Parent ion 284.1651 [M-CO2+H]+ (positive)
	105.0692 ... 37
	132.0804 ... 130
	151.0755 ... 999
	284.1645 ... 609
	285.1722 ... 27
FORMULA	C19H21NO4
FRAGMENTS	151.0755 C9H11O2+; 132.0804 C9H10N+; 105.0692 C8H9+
GROUPS	carboxylic acid; methoxy; tertiary amine; benzene ring
SMILES	COc1cc(OC)cc(C(C(=O)O)N2CCc3ccccc3C2)c1
INSTRUMENT	Bruker timsTOF Pro 2
COLLISION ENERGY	20 eV
CCS	170.9
